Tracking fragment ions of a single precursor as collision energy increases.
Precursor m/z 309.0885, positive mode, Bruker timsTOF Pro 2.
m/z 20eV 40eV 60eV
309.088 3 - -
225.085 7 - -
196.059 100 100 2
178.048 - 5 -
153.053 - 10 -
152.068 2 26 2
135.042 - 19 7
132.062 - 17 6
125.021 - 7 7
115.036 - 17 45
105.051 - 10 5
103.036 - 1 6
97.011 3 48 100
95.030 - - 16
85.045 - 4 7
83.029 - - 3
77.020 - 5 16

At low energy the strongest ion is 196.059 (C7H9F3NO2+), but at high energy 97.011 (C5H5S+) outgrows it.
adduct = [M+H]+
fragments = 196.059 C7H9F3NO2+; 153.053 C6H8F3O+; 152.068 C6H9F3N+; 135.042 C6H6F3+; 132.062 C6H8F2N+; 115.036 C6H5F2+; 97.011 C5H5S+; 77.020 C3H3F2+
formula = C12H15F3N2O2S
smiles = O=C(NCc1cccs1)N1CCC(O)(C(F)(F)F)CC1
